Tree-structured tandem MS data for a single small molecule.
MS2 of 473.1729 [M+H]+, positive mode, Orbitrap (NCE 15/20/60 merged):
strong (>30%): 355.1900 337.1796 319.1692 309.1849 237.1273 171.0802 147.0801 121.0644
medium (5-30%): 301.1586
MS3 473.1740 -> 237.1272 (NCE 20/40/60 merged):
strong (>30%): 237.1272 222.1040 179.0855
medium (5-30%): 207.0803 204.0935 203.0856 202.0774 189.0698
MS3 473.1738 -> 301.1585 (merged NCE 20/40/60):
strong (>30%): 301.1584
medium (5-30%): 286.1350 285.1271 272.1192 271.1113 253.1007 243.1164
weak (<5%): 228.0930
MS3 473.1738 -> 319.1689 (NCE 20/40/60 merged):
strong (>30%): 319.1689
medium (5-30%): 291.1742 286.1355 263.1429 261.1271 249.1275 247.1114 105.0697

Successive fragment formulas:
C22H31FO8P+ -(C5H14FO7P)-> C17H17O+
C22H31FO8P+ -(FH8O6P)-> C22H23O2+
FORMULA	C22H30FO8P
SMILES	CC1CC2C3CCC4=CC(=O)C=CC4(C)C3(F)C(O)CC2(C)C1(O)C(=O)COP(=O)(O)O
